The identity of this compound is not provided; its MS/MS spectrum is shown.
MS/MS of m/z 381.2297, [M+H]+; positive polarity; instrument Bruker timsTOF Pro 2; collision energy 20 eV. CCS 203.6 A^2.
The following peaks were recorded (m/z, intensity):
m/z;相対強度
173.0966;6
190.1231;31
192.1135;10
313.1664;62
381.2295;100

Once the [M+H]+ adduct is accounted for, M = 381.2297 - 1.0073 = 380.2224 Da.
Of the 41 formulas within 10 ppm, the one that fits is C22H28N4O2 (+3.1 ppm, RDBE 11).
Key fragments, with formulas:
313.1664 C17H21N4O2+, loss of C5H8
192.1135 C10H14N3O+, loss of C12H15NO
190.1231 C12H16NO+, loss of C10H13N3O
173.0966 C12H13O+, loss of C10H16N4O
With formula C22H28N4O2, the structure that explains the spectrum is COc1ccc2c(c1)C1(CC1)CN(C(=O)Nc1cc(C)n(C(C)C3CC3)n1)C2.
